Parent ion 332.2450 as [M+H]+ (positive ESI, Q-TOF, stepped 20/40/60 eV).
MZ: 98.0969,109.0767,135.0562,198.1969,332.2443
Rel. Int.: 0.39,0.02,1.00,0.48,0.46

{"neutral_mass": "331.2372", "precursor_ion": "C18H30N5O+", "fragments": "198.1969 C11H24N3+, 135.0562 C7H7N2O+, 98.0969 C6H12N+", "formula": "C18H29N5O", "rdbe": "7", "groups": "tertiary amine, urea, pyridine, piperidine", "smiles": "Cc1ccc(NC(=O)NC2CCN(C3CCN(C)CC3)CC2)cn1", "name": "3-{1'-methyl-[1,4'-bipiperidin]-4-yl}-1-(6-methylpyridin-3-yl)urea"}
